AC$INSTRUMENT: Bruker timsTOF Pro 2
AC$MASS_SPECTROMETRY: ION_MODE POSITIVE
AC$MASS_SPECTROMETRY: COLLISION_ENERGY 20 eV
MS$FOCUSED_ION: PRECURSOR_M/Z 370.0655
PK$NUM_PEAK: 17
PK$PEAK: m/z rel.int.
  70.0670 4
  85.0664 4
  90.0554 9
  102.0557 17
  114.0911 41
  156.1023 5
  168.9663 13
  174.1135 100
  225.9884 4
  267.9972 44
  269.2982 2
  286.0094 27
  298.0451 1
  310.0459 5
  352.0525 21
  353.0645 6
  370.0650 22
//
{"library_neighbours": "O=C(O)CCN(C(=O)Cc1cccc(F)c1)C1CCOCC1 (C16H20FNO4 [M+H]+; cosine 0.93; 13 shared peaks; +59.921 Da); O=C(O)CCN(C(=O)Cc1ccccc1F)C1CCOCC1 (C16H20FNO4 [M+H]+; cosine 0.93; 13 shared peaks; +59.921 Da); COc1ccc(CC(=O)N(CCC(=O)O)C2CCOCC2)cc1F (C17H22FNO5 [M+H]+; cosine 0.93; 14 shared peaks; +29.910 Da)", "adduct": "[M+H]+", "formula": "C16H20BrNO4", "fragments": "267.9972 C11H11BrNO2+, 174.1135 C8H16NO3+, 114.0911 C6H12NO+", "groups": "carboxylic acid; amide; benzene ring; aryl bromide", "smiles": "O=C(O)CCN(C(=O)Cc1ccc(Br)cc1)C1CCOCC1", "name": "3-[2-(4-bromophenyl)-N-(oxan-4-yl)acetamido]propanoic acid"}
